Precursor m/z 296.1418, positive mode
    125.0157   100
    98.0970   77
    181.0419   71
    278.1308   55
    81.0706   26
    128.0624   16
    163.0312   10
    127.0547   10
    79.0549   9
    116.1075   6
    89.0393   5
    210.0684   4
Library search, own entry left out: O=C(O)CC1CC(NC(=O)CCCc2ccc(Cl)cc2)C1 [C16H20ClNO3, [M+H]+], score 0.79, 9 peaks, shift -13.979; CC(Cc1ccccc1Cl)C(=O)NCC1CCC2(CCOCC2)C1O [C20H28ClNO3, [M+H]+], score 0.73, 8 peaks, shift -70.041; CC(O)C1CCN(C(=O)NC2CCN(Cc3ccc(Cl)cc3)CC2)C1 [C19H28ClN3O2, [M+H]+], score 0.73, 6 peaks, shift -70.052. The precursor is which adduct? [M+H]+. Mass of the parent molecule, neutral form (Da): 295.1339. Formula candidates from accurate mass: C11H19F2N3O4 (+0.5 ppm), C16H22ClNO2 (+2.1 ppm), C11H23Cl2N5 (+5.0 ppm), C10H17N9S (+6.0 ppm), C8H19FN7O2P (+7.9 ppm); 24 CHNOPSFCl formulas within 10 ppm. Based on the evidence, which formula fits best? C16H22ClNO2. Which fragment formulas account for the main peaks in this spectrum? 278.1308 C16H21ClNO+, 181.0419 C10H10ClO+, 125.0157 C7H6Cl+, 98.0970 C6H12N+, 81.0706 C6H9+. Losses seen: H2O (water) to 278.1308. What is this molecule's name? 4-(4-chlorophenyl)-N-[(2-hydroxycyclopentyl)methyl]butanamide. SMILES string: O=C(CCCc1ccc(Cl)cc1)NCC1CCCC1O. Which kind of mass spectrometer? Bruker timsTOF Pro 2. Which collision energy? stepped 20/40/60 eV. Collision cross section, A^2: 166.4.
